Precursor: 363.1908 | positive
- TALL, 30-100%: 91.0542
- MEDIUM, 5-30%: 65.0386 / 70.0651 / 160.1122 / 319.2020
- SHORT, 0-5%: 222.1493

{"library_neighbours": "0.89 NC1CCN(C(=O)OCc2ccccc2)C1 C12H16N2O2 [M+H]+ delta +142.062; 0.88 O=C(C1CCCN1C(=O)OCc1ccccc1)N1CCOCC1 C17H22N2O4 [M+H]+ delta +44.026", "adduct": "[M+H]+", "formula": "C19H26N2O5", "neutral_losses": "CO2 (carbon dioxide) to 319.2020", "diagnostic_ions": "91.0542 = benzyl/tropylium, 70.0651 = pyrrolinium (proline/pyrrolidine immonium)", "smiles": "CC(C)CC(NC(=O)C1CCCN1C(=O)OCc1ccccc1)C(=O)O", "name": "Prolylleucine", "instrument": "Orbitrap ID-X, MSn scans merged into one pseudo-MS2", "collision_energy": "merged NCE 15/20/40/60"}
